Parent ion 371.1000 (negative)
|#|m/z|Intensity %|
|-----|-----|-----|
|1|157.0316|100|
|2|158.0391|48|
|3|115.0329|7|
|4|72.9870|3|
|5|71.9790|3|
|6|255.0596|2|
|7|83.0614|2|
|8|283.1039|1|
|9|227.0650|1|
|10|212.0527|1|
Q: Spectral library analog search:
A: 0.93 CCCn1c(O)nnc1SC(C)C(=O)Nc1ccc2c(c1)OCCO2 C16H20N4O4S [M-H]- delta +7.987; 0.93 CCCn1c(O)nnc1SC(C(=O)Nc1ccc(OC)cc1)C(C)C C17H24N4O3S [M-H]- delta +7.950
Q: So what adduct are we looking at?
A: [M-H]-
Q: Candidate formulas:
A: C13H21FO11 (+1.3 ppm), C15H18F2N4O3S (+1.4 ppm), C10H21FN6O4S2 (+6.2 ppm); 129 CHNOPSFCl formulas within 10 ppm
Q: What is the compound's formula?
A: C15H18F2N4O3S
Q: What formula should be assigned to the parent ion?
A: C15H17F2N4O3S-
Q: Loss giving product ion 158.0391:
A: C10H9F2NO2
Q: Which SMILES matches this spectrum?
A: C(C)Cn1c(O)nnc1SC(C)C(=O)Nc1ccc(OC(F)F)cc1
Q: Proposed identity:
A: N-[4-(difluoromethoxy)phenyl]-2-[(5-hydroxy-4-propyl-4H-1,2,4-triazol-3-yl)sulfanyl]propanamide
Q: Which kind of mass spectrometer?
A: Bruker timsTOF Pro 2
Q: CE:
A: 40 eV
Q: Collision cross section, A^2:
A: 187.8
